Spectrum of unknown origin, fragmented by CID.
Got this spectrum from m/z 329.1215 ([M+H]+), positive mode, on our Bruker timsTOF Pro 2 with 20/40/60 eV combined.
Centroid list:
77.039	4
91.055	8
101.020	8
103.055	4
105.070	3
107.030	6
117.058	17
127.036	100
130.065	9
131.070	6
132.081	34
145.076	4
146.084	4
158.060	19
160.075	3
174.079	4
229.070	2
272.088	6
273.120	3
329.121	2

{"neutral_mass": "328.1136", "formula": "C17H14F2N4O", "rdbe": "12", "groups": "amide, benzene ring, aryl fluoride", "smiles": "Cc1cccc(-n2cc(C(=O)NCc3cc(F)ccc3F)nn2)c1", "name": "N-[(2,5-difluorophenyl)methyl]-1-(3-methylphenyl)-1H-1,2,3-triazole-4-carboxamide"}
